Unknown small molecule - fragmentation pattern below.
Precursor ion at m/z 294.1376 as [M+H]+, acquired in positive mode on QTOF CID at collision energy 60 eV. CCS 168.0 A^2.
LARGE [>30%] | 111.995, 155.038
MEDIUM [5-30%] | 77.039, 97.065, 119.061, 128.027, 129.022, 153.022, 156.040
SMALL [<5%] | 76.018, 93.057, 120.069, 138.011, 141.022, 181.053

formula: C15H20ClN3O
smiles: CC1(C)CC1C(=O)N1CCN(c2ccc(Cl)cn2)CC1
